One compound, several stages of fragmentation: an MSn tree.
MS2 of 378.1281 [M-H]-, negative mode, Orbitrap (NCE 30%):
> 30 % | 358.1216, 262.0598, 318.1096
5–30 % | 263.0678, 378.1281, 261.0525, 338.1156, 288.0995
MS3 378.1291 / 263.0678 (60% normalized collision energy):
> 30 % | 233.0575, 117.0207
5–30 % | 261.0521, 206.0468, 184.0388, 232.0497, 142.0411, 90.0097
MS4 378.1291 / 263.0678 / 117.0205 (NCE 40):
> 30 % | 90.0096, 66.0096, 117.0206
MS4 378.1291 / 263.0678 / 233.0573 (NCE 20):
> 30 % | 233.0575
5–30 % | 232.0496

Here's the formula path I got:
C16H15F3N7O-, minus C3H8F3N gives C13H7N6O-, minus C8H6N2O gives C5HN4-
C16H15F3N7O-, minus C3H8F3N gives C13H7N6O-, minus CH2O gives C12H5N6-
1. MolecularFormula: C16H16F3N7O
2. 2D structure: N#Cc1cnc(Nc2cc(NCC3CNCCO3)c(C(F)(F)F)cn2)cn1
